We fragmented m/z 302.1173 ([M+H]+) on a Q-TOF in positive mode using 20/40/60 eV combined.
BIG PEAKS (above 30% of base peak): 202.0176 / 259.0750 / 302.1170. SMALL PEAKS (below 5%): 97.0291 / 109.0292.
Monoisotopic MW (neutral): 301.1096
Parent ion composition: C12H20N3O4S+
Fragment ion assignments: 259.0750 C10H15N2O4S+, 202.0176 C7H8NO4S+
Write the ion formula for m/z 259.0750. C10H15N2O4S+
Which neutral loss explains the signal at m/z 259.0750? C2H5N
Formula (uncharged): C12H19N3O4S
What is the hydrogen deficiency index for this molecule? 5
Groups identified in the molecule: amide; secondary amine; sulfonamide; furan
2D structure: CNS(=O)(=O)c1cc(C(=O)N2CCCNCC2)c(C)o1
